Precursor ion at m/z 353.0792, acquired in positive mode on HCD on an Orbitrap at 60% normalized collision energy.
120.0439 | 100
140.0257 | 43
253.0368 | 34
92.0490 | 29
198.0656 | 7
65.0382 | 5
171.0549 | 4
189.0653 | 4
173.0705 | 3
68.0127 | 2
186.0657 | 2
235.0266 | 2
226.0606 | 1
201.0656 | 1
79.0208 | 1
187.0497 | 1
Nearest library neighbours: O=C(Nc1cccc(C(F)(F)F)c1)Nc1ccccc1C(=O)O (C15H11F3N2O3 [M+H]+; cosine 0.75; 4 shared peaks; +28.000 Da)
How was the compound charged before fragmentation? [M+H]+
Formula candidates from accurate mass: C13H18FO8P (-1.2 ppm), C13H18F2N2O3S2 (-2.2 ppm), C18H13ClN4O2 (-2.2 ppm); 68 CHNOPSFCl formulas within 5 ppm
Suggest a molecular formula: C18H13ClN4O2
Assign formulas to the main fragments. 198.0656 C11H8N3O+; 171.0549 C10H7N2O+; 140.0257 C7H7ClN+; 92.0490 C6H6N+
SMILES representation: NC1=C(c2nc(=O)c3ccccc3[nH]2)C(=O)CN1c1ccc(Cl)cc1
